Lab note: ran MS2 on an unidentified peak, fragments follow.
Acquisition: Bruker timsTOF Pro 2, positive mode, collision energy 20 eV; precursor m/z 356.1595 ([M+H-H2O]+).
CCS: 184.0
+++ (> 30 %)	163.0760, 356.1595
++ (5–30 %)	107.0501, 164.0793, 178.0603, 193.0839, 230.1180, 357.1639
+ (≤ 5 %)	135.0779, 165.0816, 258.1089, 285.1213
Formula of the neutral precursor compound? C19H23N3O5. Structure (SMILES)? CC=Cc1ccc(OCC(=O)N(C)CC(=O)Nc2cc(C)on2)c(OC)c1.
